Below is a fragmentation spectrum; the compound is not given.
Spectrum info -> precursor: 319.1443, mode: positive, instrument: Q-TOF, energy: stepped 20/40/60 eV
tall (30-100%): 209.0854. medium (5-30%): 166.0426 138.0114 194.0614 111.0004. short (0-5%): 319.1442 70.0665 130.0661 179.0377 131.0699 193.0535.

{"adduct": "[M+H]+", "formula": "C15H19ClN6", "smiles": "C1CN(Cc2nnnn2C2CC2)CCN1c1cccc(Cl)c1", "name": "1-(3-chlorophenyl)-4-[(1-cyclopropyl-1H-1,2,3,4-tetrazol-5-yl)methyl]piperazine"}
